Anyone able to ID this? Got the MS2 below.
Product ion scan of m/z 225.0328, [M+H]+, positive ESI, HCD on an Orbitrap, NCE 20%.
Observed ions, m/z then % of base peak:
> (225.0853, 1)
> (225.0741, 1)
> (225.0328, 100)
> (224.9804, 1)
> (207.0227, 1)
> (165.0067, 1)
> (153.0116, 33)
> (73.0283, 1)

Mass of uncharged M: 224.0256
What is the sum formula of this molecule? C9H8N2O3S
Unsaturation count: 7
Any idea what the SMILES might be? O=C(O)CCn1cnc2ccsc2c1=O
